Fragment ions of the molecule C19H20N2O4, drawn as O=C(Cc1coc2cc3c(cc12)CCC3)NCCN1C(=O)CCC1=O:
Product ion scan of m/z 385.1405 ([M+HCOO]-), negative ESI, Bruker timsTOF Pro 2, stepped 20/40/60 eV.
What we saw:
# +, <5%
141.066
# +++, >30%
98.025 / 321.125 / 339.134
